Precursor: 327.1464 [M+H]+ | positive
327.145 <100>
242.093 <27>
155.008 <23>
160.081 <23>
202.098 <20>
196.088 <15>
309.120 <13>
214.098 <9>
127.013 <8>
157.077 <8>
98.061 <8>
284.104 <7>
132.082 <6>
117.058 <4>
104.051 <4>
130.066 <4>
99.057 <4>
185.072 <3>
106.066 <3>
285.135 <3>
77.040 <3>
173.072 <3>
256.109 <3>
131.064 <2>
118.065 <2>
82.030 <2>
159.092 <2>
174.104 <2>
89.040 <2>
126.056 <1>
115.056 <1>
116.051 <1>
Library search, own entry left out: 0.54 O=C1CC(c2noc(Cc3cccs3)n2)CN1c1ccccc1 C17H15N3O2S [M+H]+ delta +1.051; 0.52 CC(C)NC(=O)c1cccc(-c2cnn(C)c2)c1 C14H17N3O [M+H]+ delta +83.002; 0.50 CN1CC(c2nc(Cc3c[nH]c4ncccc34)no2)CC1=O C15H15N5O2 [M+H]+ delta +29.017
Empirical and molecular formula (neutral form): C17H18N4O3
Top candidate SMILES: C1(=O)CC(c2nc(C3CC(=O)N(c4ccccc4)C3)no2)CN1C
MS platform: Bruker timsTOF Pro 2
Which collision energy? 20/40/60 eV combined
